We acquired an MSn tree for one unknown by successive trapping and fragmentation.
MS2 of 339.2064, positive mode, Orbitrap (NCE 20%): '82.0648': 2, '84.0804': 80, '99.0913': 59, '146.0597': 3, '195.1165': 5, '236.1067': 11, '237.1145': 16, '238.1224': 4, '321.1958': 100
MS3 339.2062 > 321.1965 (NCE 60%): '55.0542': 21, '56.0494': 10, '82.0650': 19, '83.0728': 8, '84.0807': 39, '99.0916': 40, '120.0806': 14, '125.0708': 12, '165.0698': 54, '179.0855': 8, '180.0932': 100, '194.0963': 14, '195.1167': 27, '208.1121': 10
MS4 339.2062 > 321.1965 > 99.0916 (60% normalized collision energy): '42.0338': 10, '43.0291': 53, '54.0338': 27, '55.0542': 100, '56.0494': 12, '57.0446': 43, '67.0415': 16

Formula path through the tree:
C21H27N2O2+ -(H2O)-> C21H25N2O+ -(C16H14O)-> C5H11N2+
Adduct: [M+H]+
Formula: C21H26N2O2
Smiles: Cc1cccc(C(O)(C(=O)NN2CCCCC2)c2cccc(C)c2)c1
